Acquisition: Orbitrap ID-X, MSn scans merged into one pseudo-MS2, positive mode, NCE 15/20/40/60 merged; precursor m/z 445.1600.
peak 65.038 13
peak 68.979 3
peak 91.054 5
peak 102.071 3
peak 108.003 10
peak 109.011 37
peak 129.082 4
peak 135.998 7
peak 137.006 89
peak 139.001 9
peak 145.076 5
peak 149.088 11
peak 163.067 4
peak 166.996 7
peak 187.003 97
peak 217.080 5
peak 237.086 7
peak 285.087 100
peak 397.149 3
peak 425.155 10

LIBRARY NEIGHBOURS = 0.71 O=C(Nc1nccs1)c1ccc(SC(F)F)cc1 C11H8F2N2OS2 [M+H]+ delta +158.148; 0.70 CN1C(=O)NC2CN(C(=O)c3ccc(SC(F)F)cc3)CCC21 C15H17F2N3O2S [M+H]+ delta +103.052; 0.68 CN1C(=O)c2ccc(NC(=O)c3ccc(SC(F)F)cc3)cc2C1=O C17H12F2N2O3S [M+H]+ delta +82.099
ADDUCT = [M+H]+
NEUTRAL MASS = 444.1544
FORMULA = C21H22F2N6OS
FRAGMENTS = 285.087 C13H15F2N2OS+, 187.003 C8H5F2OS+, 137.006 C7H5OS+
SMILES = Cc1ccc(-n2nnnc2CN2CCN(C(=O)c3ccccc3SC(F)F)CC2)cc1
